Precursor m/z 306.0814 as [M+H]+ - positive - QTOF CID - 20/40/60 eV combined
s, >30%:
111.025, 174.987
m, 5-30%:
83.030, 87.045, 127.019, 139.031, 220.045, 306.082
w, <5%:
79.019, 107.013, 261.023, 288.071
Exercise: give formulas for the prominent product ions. 288.071 C12H15FNO4S+, 261.023 C10H10FO5S+, 220.045 C8H11FNO3S+, 174.987 C6H4FO3S+, 111.025 C6H4FO+, 87.045 C4H7O2+, 83.030 C5H4F+
m/z 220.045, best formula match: C8H11FNO3S+
Write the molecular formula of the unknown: C12H16FNO5S
Number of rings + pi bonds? 5
Predicted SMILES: CN(C)S(=O)(=O)c1ccc(OCCCC(=O)O)c(F)c1
